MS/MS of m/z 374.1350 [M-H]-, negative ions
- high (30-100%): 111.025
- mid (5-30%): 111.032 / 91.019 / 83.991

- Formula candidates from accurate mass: C13H28Cl2FN5S (-1.0 ppm), C19H22FN3O2S (+1.6 ppm), C16H26ClF4NS (+3.2 ppm), C12H26ClN3O8 (+3.8 ppm), C19H25N3OS2 (-4.3 ppm); 99 CHNOPSFCl formulas within 10 ppm
- Based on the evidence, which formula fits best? C19H22FN3O2S
- Peak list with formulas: 111.025 C6H4FO-, 91.019 C6H3O-, 83.991 C3H2NS-
- Moieties: urea; benzene ring; piperidine; thiazole; aryl fluoride
- SMILES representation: O=C(NC(c1nccs1)C1CC1)N1CCC(Oc2ccc(F)cc2)CC1
- Instrument: Bruker timsTOF Pro 2
- Which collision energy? 60 eV
- CCS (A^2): 195.0
